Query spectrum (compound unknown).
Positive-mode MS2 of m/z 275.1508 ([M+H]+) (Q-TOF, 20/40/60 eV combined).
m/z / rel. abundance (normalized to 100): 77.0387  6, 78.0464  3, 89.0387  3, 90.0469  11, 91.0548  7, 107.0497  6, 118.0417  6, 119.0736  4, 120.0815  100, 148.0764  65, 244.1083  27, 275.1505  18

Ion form [M+H]+; neutral M computed as 275.1508 - 1.0073 = 274.1435.
formula_candidates=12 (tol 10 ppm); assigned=C14H18N4O2; error=+2.0 ppm; rdbe=8
Fragment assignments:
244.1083 C13H14N3O2+, loss of methylamine (CH5N)
148.0764 C9H10NO+, loss of C5H9N3O
120.0815 C8H10N+, loss of C6H9N3O2
107.0497 C7H7O+, loss of C7H12N4O
91.0548 C7H7+, loss of C7H12N4O2; benzyl/tropylium
90.0469 C7H6+, loss of C7H13N4O2
77.0387 C6H5+, loss of C8H14N4O2; phenyl
Substructure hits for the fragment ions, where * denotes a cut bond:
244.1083 *C(=O)c1ccc(CNc2nnc(CCC)o2)cc1
148.0764 *Cc1ccc(C(=O)NC)cc1
107.0497 *C(=O)c1ccc(*)cc1
91.0548 *Cc1ccc(*)cc1
Verdict: CCCc1nnc(NCc2ccc(C(=O)NC)cc2)o1 (formula C14H18N4O2).
